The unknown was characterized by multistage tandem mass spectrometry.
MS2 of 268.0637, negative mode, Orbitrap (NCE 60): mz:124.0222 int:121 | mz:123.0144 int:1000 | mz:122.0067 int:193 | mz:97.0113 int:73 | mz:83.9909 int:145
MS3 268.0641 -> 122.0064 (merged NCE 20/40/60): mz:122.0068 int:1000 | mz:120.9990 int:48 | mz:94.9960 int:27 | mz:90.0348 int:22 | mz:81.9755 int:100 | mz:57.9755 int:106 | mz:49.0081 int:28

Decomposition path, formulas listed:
C12H14NO4S- -(C6H10O4)-> C6H4NS-
1. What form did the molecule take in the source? [M-H]-
2. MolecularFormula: C12H15NO4S
3. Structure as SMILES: CC(C)(C)OC(=O)N1CCc2sc(C(=O)O)cc21
